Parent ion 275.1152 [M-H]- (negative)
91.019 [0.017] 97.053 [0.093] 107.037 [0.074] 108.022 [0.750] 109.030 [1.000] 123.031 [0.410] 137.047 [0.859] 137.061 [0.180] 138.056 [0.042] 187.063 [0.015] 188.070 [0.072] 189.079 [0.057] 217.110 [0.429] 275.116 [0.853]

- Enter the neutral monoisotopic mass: 276.1222
- Candidate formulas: C13H16N4O3 (+0.9 ppm), C11H18F2N4S (+1.6 ppm), C10H20ClF3N2O (+3.1 ppm); 17 CHNOPSFCl formulas within 10 ppm
- Molecular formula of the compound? C13H16N4O3
- Determine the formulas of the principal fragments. 137.047 C5H5N4O-, 109.030 C6H5O2-, 108.022 C4H2N3O-
- Structural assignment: CCOc1ccccc1OCC(=O)Nc1n[nH]c(C)n1
- Which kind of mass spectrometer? Bruker timsTOF Pro 2
- Collision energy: 20/40/60 eV combined
- Collision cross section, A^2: 165.7
